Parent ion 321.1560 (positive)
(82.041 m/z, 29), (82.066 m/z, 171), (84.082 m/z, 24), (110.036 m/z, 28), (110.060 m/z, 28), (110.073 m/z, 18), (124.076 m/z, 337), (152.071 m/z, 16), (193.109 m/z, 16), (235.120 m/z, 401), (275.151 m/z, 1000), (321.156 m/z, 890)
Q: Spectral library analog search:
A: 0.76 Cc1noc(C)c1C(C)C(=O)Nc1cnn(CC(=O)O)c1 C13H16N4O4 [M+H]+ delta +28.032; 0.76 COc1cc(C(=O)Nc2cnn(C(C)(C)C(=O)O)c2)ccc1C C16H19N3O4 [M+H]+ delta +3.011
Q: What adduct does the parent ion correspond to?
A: [M+H]+
Q: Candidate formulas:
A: C15H20N4O4 (+0.8 ppm), C13H22F2N4OS (+1.5 ppm), C10H21ClN8O2 (+3.5 ppm), C10H20F4N4O3 (+4.9 ppm), C16H21FN4S (+5.1 ppm); 32 CHNOPSFCl formulas within 10 ppm
Q: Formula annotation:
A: C15H20N4O4
Q: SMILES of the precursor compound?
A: Cc1noc(C)c1C(C)C(=O)Nc1cnn(C(C)(C)C(=O)O)c1
Q: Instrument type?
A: Bruker timsTOF Pro 2
Q: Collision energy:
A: stepped 20/40/60 eV
Q: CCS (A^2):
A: 182.9
